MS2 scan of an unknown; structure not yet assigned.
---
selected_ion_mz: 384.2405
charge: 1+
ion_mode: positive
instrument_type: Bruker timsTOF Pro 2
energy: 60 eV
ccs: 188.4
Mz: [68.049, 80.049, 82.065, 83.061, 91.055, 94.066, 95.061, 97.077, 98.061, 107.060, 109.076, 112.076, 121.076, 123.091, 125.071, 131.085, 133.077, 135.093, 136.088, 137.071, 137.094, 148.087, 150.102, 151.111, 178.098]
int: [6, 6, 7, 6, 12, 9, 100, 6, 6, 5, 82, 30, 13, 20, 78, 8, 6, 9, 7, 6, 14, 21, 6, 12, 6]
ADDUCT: [M+H]+
FORMULA: C21H29N5O2
SMILES: CN1CCOC(CNC(=O)NCC2CC2c2ccccc2)C1c1cnn(C)c1
